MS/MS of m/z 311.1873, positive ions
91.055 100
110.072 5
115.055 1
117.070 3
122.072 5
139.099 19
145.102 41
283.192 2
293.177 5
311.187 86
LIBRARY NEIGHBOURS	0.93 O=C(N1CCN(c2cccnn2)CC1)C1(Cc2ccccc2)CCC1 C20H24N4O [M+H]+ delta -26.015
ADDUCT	[M+H]+
FORMULA	C18H22N4O
NEUTRAL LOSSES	H2O (water) to 293.177
SMILES	O=C(NCc1nncn1C1CC1)C1(Cc2ccccc2)CCC1
INSTRUMENT	Bruker timsTOF Pro 2
COLLISION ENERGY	20/40/60 eV combined
CCS	170.8
